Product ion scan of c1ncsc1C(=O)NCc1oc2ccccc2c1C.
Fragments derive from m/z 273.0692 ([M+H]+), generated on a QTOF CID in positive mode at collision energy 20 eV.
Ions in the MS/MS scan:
Product m/z: 86.0072 129.0126 141.0127 145.0656 273.0699
Abund: 12 100 7 43 78
